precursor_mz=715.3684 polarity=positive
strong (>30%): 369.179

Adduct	[2M+Na]+
Formula	C19H26N2O4
Fragments	369.179 C19H26N2NaO4+
Rdbe	8
Instrument	Bruker timsTOF Pro 2
Collision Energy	60 eV
Ccs	270.8
